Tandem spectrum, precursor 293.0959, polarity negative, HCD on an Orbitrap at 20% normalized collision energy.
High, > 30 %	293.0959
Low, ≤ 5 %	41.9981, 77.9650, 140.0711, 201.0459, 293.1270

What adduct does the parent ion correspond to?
[M-H]-
Neutral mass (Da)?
294.1038
Formula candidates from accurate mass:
C15H11FN6 (+0.9 ppm), C14H18N2O3S (-2.2 ppm), C9H18F4N2O2S (+2.3 ppm), C14H15F5O (-3.8 ppm); 18 CHNOPSFCl formulas within 5 ppm
Which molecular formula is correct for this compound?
C14H18N2O3S
Parent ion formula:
C14H17N2O3S-
Proposed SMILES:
O=C(NS(=O)(=O)Cc1cccnc1)C1CCC2CC2C1
